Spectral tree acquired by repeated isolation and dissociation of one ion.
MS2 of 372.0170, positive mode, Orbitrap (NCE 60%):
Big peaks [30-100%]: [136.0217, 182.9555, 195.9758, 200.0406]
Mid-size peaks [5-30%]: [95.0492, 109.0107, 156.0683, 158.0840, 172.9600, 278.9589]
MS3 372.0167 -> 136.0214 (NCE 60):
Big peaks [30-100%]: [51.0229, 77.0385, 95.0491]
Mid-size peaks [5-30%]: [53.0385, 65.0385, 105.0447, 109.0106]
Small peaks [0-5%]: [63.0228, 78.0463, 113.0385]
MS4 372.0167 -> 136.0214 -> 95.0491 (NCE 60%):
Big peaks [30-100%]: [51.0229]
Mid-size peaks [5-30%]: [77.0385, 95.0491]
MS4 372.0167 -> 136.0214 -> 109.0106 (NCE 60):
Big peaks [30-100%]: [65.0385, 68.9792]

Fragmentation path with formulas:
C17H15BrN3S+ -(C10H9BrN2)-> C7H6NS+ -(CHN)-> C6H5S+
Adduct: [M+H]+
Formula: C17H14BrN3S
Smiles: c1ccccc1NC(=S)c1cnn(-c2ccc(Br)cc2)c1C
